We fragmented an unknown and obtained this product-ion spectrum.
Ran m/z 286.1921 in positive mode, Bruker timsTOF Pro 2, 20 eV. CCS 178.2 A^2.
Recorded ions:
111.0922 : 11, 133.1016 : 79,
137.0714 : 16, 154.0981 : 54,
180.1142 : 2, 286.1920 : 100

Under [M+H]+, neutral M equals 286.1921 - 1.0073 = 285.1848 Da.
Candidates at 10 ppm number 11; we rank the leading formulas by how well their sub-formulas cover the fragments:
C14H24FN3O2 -1.5 ppm, 100%
C17H23N3O +2.5 ppm, 100%
C14H27N3OS -9.3 ppm, 100%
C10H20FN9 +7.9 ppm, 56%
Fragment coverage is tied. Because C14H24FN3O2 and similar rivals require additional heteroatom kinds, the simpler C17H23N3O is chosen (+2.5 ppm; RDBE 8).
Candidate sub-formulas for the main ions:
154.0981 C7H12N3O+, loss of C10H12
137.0714 C7H9N2O+, loss of C10H15N
133.1016 C10H13+, loss of C7H11N3O
111.0922 C6H11N2+, loss of C11H13NO
Substructures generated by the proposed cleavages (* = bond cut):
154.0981 *NC(=O)c1c(C)nn(C)c1C
137.0714 *C(=O)c1c(C)nn(C)c1C
133.1016 *C(C)c1cc(C)ccc1C
111.0922 *c1c(C)nn(C)c1C
Verdict: Cc1ccc(C)c(C(C)NC(=O)c2c(C)nn(C)c2C)c1 (formula C17H23N3O).
